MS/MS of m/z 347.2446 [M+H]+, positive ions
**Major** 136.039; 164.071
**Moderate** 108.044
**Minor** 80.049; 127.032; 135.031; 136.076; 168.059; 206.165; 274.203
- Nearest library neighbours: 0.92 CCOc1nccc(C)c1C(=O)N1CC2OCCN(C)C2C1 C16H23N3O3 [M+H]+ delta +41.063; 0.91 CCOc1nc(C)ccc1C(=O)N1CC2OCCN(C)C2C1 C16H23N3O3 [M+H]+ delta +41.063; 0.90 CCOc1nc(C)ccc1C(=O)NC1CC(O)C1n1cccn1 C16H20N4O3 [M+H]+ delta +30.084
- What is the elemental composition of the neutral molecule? C19H30N4O2
- Formula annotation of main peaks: 206.165 C12H20N3+, 164.071 C9H10NO2+, 136.076 C8H10NO+, 136.039 C7H6NO2+, 108.044 C6H6NO+
- Annotation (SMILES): CCOc1cc(C(=O)N2CCC(N3CCN(C)CC3)CC2)ccc1N
- MS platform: Orbitrap ID-X
- Which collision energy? 60% (normalized)
